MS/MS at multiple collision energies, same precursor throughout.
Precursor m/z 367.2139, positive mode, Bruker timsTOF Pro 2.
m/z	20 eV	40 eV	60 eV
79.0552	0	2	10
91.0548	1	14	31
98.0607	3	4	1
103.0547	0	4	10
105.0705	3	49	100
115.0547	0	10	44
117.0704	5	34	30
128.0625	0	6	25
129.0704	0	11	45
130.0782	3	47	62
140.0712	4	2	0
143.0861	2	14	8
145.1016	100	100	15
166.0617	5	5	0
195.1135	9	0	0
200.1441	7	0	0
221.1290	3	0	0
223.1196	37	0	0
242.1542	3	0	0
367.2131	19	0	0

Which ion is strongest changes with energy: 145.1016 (C11H13+) at the low end, 105.0705 (C8H9+) at the high end.
Adduct: [M+H]+
Formula: C21H26N4O2
Smiles: Cc1ccccc1C1CC(N(C(=O)c2cn(C3CCOC3)nn2)C2CC2)C1
